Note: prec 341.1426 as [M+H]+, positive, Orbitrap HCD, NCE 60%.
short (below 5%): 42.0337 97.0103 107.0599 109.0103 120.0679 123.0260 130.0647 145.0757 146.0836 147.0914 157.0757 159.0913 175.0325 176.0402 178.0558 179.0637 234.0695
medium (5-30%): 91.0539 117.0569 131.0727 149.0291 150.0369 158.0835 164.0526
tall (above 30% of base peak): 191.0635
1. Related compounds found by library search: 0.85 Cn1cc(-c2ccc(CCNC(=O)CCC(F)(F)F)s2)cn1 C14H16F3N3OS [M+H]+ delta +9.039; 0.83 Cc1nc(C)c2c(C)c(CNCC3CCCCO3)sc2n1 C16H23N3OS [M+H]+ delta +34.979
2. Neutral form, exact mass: 340.1358
3. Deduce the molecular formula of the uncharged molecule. C18H20N4OS
4. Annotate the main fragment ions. 191.0635 C10H11N2S+; 179.0637 C9H11N2S+; 158.0835 C10H10N2+; 117.0569 C8H7N+; 91.0539 C7H7+
5. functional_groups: urea; benzene ring; thiophene; pyrazole
6. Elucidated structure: Cn1cc(-c2ccc(CCNC(=O)NCc3ccccc3)s2)cn1
